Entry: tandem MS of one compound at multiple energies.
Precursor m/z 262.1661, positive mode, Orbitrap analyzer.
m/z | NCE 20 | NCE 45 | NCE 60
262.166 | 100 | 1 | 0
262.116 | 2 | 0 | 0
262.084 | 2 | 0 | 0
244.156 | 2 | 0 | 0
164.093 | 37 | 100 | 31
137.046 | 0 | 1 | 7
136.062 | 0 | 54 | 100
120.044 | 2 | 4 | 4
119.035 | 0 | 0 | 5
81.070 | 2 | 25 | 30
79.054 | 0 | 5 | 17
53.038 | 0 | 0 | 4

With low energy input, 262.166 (C13H20N5O+) is the prominent product ion; with high energy input, 136.062 (C5H6N5+) is.
- Precursor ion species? [M+H]+
- Elemental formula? C13H19N5O
- SMILES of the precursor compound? CCn1cnc2c(NC3CCC(O)CC3)ncnc21
